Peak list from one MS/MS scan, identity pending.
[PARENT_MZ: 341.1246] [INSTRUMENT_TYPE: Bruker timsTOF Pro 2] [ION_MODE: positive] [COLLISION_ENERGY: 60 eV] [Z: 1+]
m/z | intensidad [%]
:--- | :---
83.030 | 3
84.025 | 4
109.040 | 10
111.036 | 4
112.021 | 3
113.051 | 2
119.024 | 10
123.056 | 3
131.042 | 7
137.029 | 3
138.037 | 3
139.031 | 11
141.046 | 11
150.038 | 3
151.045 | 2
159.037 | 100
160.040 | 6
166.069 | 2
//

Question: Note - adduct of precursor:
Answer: [M+H]+
Question: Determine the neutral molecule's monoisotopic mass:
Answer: 340.1169
Question: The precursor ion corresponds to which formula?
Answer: C15H19F2N4OS+
Question: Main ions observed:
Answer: 159.037 C6H5F2N2O+, 141.046 C6H6FN2O+, 139.031 C6H4FN2O+, 119.024 C6H3N2O+, 109.040 C5H5N2O+
Question: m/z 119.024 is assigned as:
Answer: C6H3N2O+
Question: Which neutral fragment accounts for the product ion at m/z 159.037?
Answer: C9H14N2S
Question: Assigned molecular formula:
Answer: C15H18F2N4OS
Question: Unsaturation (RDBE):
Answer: 8
Question: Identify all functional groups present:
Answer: amide, piperidine, pyrazole, thiazole
Question: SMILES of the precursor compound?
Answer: Cc1cnc(C2CCN(C(=O)c3cnn(C)c3C(F)F)CC2)s1
Question: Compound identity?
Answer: 1-[5-(difluoromethyl)-1-methyl-1H-pyrazole-4-carbonyl]-4-(5-methyl-1,3-thiazol-2-yl)piperidine
